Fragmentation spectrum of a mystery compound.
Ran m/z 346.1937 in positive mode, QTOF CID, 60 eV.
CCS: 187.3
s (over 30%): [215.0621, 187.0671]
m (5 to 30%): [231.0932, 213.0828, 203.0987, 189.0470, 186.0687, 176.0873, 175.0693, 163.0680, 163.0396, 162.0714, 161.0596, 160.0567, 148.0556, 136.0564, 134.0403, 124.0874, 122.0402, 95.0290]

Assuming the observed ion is [M+H]+, M is 346.1937 - 1.0073 = 345.1864 Da.
Searched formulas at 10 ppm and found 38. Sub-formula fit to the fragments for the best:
C20H28NO2P +1.9 ppm, 69%
C10H26F2N7O2P +3.1 ppm, 71%
C19H24FN3O2 +3.4 ppm, 97%
C14H27N5O3S +8.6 ppm, 89%
Top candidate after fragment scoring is C19H24FN3O2 at +3.4 ppm with RDBE 9.
Can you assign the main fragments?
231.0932 C13H12FN2O+, loss of C6H13NO
215.0621 C12H8FN2O+, loss of C7H17NO
203.0987 C12H12FN2+, loss of C7H13NO2
187.0671 C11H8FN2+, loss of C8H17NO2
163.0680 C9H8FN2+, loss of C10H17NO2
124.0874 C6H10N3+, loss of C13H15FO2
95.0290 C6H4F+, loss of C13H21N3O2
Each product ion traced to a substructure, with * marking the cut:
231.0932 *C(=O)c1cnn(-c2ccc(F)cc2)c1C(C)C
203.0987 *c1cnn(-c2ccc(F)cc2)c1C(C)C
163.0680 *c1cnn(-c2ccc(F)cc2)c1*
95.0290 *c1ccc(F)cc1
Confirmed: CC(C)c1c(C(=O)NCC2CCCOC2)cnn1-c1ccc(F)cc1 (C19H24FN3O2).
